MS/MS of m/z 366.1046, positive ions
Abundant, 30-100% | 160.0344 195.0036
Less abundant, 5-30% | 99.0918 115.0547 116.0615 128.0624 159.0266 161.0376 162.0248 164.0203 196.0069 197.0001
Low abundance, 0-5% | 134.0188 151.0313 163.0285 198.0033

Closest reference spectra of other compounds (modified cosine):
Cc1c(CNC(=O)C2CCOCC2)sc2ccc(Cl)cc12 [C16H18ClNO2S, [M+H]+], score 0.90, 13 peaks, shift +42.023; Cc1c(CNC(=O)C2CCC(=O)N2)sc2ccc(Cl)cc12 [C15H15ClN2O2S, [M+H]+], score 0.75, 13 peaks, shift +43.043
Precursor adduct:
[M+H]+
Formula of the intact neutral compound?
C17H20ClN3O2S
Exercise: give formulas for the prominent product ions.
195.0036 C10H8ClS+; 160.0344 C10H8S+; 159.0266 C10H7S+; 99.0918 C5H11N2+
Structure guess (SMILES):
Cc1c(CNC(=O)CN2CCN(C)C(=O)C2)sc2ccc(Cl)cc12
Instrument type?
Bruker timsTOF Pro 2
Collision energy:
60 eV
Collision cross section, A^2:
195.7
